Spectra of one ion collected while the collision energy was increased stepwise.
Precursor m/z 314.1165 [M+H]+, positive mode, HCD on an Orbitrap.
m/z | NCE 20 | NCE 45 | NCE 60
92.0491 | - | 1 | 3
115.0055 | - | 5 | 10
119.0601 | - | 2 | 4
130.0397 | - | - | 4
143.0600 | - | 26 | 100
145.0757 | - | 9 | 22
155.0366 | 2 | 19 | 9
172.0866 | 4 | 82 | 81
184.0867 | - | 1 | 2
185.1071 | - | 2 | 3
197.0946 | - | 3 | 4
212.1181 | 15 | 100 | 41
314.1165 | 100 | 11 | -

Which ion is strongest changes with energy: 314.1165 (C16H17ClN5+) at the low end, 143.0600 (C9H7N2+) at the high end.
What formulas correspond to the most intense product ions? 212.1181 C13H14N3+, 172.0866 C10H10N3+, 155.0366 C7H8ClN2+, 145.0757 C9H9N2+, 143.0600 C9H7N2+, 115.0055 C4H4ClN2+
What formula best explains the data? C16H16ClN5
Predicted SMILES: Cc1nc2ccccc2nc1N1CC(Cn2cc(Cl)cn2)C1
